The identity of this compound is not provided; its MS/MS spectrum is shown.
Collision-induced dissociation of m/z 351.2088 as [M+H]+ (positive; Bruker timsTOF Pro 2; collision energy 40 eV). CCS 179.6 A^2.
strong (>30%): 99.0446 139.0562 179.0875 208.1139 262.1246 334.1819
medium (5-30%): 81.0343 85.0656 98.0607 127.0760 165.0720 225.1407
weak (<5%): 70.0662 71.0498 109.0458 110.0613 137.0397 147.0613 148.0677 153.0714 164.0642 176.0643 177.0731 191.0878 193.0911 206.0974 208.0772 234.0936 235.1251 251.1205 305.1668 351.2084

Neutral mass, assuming [M+H]+: 351.2088 - 1.0073 = 350.2015 Da.
formula_candidates=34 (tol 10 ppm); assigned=C19H27FN2O3; error=+2.7 ppm; rdbe=7
Given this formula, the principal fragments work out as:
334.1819 C19H25FNO3+, loss of ammonia (H3N)
262.1246 C15H17FNO2+, loss of C4H11NO
208.1139 C12H15FNO+, loss of C7H13NO2
139.0562 C8H8FO+, loss of C11H20N2O2
99.0446 C5H7O2+, loss of C14H21FN2O
Fragment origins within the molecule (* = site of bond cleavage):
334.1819 *CCC(c1ccc(OC)c(F)c1)C(C*)NC(=O)C1CC(OCC)C1
208.1139 *C1CNCCC1c1ccc(OC)c(F)c1
139.0562 *C(*)c1ccc(OC)c(F)c1
99.0446 *OC1CC(C(*)=O)C1
Identified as rac-3-ethoxy-N-[(3R,4S)-4-(3-fluoro-4-methoxyphenyl)piperidin-3-yl]cyclobutane-1-carboxamide (C19H27FN2O3); SMILES: CCOC1CC(C(=O)NC2CNCCC2c2ccc(OC)c(F)c2)C1
Stereochemical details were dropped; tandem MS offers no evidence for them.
